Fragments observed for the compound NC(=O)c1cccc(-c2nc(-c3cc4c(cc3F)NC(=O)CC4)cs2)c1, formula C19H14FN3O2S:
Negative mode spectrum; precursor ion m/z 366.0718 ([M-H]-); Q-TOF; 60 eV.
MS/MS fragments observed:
>30%: 171.0142, 190.0134, 191.9926, 199.0107, 200.0176, 218.0080, 219.0157, 220.0224 | 5-30%: 172.0228, 188.0505, 191.0202, 191.0261, 192.0288, 204.9985, 205.0020 | <5%: 158.0068, 202.0126, 221.0297
Collision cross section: 194.5
